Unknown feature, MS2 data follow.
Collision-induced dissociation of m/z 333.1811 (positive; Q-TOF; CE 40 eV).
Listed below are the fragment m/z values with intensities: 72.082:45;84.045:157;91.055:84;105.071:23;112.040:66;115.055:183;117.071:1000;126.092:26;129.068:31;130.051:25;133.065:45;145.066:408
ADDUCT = [M+H]+
FORMULA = C18H24N2O4
GROUPS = carboxylic acid; amide; lactam; benzene ring
SMILES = CC(C)N1CC(C(=O)NCC(Cc2ccccc2)C(=O)O)CC1=O
NAME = 2-benzyl-3-{[5-oxo-1-(propan-2-yl)pyrrolidin-3-yl]formamido}propanoic acid
